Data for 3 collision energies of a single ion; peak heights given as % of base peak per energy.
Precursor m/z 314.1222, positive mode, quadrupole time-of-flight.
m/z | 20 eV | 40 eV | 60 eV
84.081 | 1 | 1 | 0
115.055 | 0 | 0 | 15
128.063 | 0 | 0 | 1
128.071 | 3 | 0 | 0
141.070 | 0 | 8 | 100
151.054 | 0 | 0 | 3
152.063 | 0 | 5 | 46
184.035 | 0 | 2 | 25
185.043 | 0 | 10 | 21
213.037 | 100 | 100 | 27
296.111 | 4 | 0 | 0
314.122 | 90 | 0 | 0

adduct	[M+H]+
formula	C18H19NO2S
smiles	O=C(c1cc2c(s1)-c1ccccc1CC2)N1CCC(O)CC1
